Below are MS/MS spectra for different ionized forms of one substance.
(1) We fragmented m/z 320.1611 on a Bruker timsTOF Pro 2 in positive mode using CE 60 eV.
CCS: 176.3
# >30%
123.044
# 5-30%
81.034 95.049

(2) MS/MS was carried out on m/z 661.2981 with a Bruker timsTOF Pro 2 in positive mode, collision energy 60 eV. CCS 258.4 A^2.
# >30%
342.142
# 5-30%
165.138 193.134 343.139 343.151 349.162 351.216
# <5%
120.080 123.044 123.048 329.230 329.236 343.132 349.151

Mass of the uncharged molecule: 319.1538 from 320.1611 as [M+H]+, 319.1544 from 661.2981 as [2M+Na]+.
FORMULA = C16H21N3O4
FRAGMENTS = from the [M+H]+ precursor, 123.044 C7H7O2+, 95.049 C6H7O+, 81.034 C5H5O+
SMILES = Cc1cc(C(=O)N2CCOCC2c2nnc(C(C)C)o2)c(C)o1
